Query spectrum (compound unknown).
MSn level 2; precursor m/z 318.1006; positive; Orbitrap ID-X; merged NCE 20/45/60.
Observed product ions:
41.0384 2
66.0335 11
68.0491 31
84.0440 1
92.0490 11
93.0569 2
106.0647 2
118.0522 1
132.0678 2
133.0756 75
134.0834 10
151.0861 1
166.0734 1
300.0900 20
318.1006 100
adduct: [M+H]+
neutral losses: H2O (water) to 300.0900
formula: C16H16ClN3O2
smiles: COc1ccc(NC(=O)c2cc(C)nc(C3CC3)n2)cc1Cl
name: N-(3-Chloro-4-methoxyphenyl)-2-cyclopropyl-6-methylpyrimidine-4-carboxamide
